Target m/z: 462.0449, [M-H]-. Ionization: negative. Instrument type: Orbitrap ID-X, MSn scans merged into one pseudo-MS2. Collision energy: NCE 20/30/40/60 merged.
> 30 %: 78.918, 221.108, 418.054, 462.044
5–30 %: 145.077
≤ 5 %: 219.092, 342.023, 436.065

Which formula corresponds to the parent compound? C23H18BrN3O3
Structurally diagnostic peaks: 78.918 = bromide
Structure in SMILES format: Cc1cc(C=C(C#N)C(=O)Nc2cccc(Br)c2)c(C)n1-c1ccc(C(=O)O)cc1
